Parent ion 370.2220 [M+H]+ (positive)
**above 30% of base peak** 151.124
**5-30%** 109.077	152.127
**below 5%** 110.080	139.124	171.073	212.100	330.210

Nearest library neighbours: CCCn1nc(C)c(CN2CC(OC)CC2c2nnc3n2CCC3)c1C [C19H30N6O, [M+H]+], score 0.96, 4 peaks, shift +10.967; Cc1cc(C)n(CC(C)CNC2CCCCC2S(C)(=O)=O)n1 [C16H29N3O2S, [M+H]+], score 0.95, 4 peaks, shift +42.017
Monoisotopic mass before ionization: 369.2140
Neutral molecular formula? C18H26F3N5
Equivalents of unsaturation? 7
Translate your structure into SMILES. CCCn1nc(C)c(CNCC2CCc3nc(C(F)(F)F)cn3C2)c1C
MS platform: Bruker timsTOF Pro 2
Collision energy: 40 eV
CCS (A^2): 175.8
